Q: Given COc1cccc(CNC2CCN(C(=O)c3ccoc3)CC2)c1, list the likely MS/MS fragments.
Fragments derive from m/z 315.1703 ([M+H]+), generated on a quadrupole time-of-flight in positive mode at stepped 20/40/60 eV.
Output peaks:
strong (>30%): 121.065 [C8H9O+]
medium (5-30%): 77.039 [C6H5+] 78.046 [C6H6+] 91.054 [C7H7+] 95.013 [C5H3O2+] 178.087 [C10H12NO2+] 215.071 315.171 [C18H23N2O3+]
weak (<5%): 65.039 [C5H5+] 106.041 [C7H6O+] 127.087 [C6H11N2O+]
CCS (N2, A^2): 175.4
